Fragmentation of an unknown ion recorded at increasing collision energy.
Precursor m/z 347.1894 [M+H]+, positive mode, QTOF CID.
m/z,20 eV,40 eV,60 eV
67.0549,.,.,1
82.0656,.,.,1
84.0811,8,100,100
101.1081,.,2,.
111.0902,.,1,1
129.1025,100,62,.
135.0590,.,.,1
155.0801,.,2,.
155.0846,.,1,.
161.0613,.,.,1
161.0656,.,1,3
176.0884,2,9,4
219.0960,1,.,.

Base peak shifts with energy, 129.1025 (C6H13N2O+) first, then 84.0811 (C5H10N+) at the top of the ramp.
FRAGMENTS: 129.1025 C6H13N2O+, 84.0811 C5H10N+
FORMULA: C18H23FN4O2
SMILES: Cn1cc(CCNC(=O)NC2CCCCNC2=O)c2ccc(F)cc21
